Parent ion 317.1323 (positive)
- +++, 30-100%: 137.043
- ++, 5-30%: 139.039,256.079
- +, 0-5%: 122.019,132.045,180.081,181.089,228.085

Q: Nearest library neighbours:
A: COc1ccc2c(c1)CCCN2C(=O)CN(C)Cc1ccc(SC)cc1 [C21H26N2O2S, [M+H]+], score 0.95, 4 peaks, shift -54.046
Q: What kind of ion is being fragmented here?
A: [M+H]+
Q: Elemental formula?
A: C17H20N2O2S
Q: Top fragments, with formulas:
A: 256.079 C15H14NOS+, 137.043 C8H9S+, 122.019 C7H6S+
Q: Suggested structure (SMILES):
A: CSc1ccc(CNc2cccc(C(=O)NCCO)c2)cc1
Q: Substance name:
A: N-(2-hydroxyethyl)-3-({[4-(methylsulfanyl)phenyl]methyl}amino)benzamide
Q: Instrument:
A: Bruker timsTOF Pro 2
Q: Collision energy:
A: 40 eV
Q: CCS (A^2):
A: 171.8
